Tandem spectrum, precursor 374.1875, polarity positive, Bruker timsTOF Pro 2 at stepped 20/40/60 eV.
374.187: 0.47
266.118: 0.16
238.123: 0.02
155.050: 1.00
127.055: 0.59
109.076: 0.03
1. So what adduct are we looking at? [M+H]+
2. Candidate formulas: C23H23N3O2 (+3.2 ppm), C10H25F2N9O2S (-4.8 ppm), C12H29ClFN7OS (-6.6 ppm), C10H28ClN9O2S (+7.2 ppm), C14H31NO8S (+8.5 ppm); 67 CHNOPSFCl formulas within 10 ppm
3. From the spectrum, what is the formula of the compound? C23H23N3O2
4. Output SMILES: Cc1ccc(NC(=O)C2CCCN(C(=O)c3ccc4ccccc4c3)C2)nc1
